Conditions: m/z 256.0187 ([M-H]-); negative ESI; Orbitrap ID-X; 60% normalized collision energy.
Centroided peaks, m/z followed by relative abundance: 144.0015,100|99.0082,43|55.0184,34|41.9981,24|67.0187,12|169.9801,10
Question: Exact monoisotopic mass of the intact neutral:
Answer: 257.0255
Question: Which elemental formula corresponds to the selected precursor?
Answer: C11H8ClFNO3-
Question: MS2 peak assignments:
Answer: 144.0015 C6H4ClFN-; 99.0082 C4H3O3-; 55.0184 C3H3O-
Question: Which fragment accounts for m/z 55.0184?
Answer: C3H3O-
Question: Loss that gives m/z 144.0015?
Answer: C5H4O3
Question: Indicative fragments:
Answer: 41.9981 = cyanate
Question: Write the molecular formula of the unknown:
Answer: C11H9ClFNO3
Question: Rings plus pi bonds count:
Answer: 7
Question: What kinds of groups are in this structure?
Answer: carboxylic acid, lactam, benzene ring, aryl fluoride, aryl chloride
Question: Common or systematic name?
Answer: 1-(4-chloro-3-fluorophenyl)-5-oxopyrrolidine-3-carboxylic acid
Question: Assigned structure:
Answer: O=C(O)C1CC(=O)N(c2ccc(Cl)c(F)c2)C1
